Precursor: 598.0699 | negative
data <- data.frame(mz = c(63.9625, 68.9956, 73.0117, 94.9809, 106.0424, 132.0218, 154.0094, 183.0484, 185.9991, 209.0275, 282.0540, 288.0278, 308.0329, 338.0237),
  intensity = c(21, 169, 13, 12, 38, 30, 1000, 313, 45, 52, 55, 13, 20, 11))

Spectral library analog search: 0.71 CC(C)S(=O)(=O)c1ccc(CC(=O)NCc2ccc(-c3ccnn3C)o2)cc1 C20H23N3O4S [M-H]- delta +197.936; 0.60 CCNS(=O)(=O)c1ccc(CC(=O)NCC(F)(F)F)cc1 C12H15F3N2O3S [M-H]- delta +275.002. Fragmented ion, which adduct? [M+Cl]-. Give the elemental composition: C25H20F7NO4S. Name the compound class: Biphenyls and derivatives. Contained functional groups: amide; sulfone; alcohol; benzene ring; trifluoromethyl; aryl fluoride. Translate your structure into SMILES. CCS(=O)(=O)c1ccc(CC(=O)Nc2ccc(-c3ccc(C(O)(C(F)(F)F)C(F)(F)F)cc3F)cc2)cc1. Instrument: Orbitrap ID-X. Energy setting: 60% (normalized).
